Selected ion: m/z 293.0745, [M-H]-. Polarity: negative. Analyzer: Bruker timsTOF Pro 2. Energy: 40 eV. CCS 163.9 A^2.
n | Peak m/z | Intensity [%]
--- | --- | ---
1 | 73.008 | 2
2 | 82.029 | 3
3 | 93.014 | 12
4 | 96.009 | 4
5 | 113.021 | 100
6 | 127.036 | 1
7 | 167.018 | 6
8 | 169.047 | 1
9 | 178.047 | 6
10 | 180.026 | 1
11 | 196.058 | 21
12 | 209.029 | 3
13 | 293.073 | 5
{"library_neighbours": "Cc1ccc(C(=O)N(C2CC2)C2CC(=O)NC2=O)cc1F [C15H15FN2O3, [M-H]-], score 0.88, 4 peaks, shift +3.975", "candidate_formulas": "C14H12F2N2O3 (+0.6 ppm), C11H19ClN2O3S (+4.4 ppm), C10H18ClF3O4 (-9.5 ppm); 52 CHNOPSFCl formulas within 10 ppm", "formula": "C14H12F2N2O3", "fragments": "196.058 C10H8F2NO-; 113.021 C6H3F2-; 93.014 C6H2F-", "smiles": "O=C1CC(N(C(=O)c2ccc(F)c(F)c2)C2CC2)C(=O)N1"}
